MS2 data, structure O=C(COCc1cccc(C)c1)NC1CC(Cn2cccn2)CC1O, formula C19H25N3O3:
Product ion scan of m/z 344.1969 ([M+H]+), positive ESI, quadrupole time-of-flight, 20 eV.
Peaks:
105.071[100], 147.093[6], 154.089[2], 172.098[10], 211.077[6], 222.123[12], 222.128[3], 251.155[2]
276.161[2], 326.187[55], 344.198[56]
CCS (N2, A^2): 183.9
